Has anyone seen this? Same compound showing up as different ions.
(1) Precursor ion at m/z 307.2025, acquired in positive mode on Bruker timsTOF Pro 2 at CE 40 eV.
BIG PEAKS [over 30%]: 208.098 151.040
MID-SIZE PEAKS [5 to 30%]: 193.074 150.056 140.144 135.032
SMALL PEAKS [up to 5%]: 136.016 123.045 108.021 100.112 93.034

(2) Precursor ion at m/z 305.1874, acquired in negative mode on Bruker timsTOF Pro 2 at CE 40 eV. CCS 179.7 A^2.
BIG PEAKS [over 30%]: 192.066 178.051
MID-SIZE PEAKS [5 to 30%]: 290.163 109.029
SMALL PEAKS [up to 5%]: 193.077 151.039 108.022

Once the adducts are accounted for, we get 306.1952 from 307.2025 as [M+H]+; 306.1947 from 305.1874 as [M-H]-.
Question: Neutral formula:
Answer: C17H26N2O3
Question: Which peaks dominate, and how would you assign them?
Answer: from the [M-H]- precursor, 290.163 C16H22N2O3-; 192.066 C10H10NO3-; 178.051 C9H8NO3-; 109.029 C6H5O2-
Question: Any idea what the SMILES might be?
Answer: COc1cccc(C(=O)NC(C)CN2CCCC(C)C2)c1O
